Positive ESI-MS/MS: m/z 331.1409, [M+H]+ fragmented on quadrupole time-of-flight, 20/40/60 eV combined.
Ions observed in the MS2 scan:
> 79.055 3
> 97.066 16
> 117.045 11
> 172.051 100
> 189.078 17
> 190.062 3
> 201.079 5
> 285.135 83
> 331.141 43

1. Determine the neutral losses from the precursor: CH2O2 (formic acid (or H2O + CO)) to 285.135
2. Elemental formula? C16H18N4O4
3. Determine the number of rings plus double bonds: 10
4. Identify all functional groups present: carboxylic acid; amide; benzene ring
5. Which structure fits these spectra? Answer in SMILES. O=C(NC(C(=O)O)C1CCCOC1)c1ncn(-c2ccccc2)n1
